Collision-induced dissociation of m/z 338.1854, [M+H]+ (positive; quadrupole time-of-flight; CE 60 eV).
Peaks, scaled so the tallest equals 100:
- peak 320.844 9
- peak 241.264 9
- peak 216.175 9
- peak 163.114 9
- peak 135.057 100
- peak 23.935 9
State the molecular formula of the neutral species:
C20H23N3O2
Identify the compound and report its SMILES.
CC(C)c1ccc2c(c1)CCCN2C(=O)CNC(=O)c1cccnc1
Identify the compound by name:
N-{2-oxo-2-[6-(propan-2-yl)-1,2,3,4-tetrahydroquinolin-1-yl]ethyl}pyridine-3-carboxamide
